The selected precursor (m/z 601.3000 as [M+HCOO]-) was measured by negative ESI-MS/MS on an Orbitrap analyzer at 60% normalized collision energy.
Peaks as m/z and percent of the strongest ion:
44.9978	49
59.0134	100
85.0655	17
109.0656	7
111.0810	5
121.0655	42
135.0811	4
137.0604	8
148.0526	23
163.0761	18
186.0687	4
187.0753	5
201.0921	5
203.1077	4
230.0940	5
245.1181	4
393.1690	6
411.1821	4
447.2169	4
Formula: C32H44O8
Smiles: CC(=O)OC(C)(C)C=CC(=O)C(C)(O)C1C(O)CC2(C)C3CC=C4C(C=C(O)C(=O)C4(C)C)C3(C)C(=O)CC12C
Name: Cucurbitacin E
